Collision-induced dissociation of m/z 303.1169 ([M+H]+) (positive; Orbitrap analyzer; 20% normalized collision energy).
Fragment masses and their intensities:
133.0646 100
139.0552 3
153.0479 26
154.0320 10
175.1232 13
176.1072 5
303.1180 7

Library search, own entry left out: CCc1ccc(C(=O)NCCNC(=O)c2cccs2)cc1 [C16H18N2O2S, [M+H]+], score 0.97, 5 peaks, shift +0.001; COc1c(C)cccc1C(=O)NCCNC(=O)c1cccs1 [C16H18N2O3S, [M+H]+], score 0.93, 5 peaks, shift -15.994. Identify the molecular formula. C16H18N2O2S. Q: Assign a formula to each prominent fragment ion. 176.1072 C11H14NO+; 175.1232 C11H15N2+; 154.0320 C7H8NOS+; 153.0479 C7H9N2S+; 133.0646 C9H9O+. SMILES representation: Cc1ccc(C(=O)NCCNC(=O)c2cccs2)cc1C.
